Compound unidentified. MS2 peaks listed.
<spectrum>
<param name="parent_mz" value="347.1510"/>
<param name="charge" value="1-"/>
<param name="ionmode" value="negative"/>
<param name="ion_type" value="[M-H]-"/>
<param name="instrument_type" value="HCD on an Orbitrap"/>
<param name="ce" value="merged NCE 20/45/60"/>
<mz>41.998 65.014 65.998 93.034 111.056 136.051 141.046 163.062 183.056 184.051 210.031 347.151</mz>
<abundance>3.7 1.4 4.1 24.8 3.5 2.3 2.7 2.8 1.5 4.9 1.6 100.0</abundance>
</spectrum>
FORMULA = C20H20N4O2
SMILES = Cc1ccc(C(=O)Nc2c(C(=O)N(C)C)cnn2-c2ccccc2)cc1
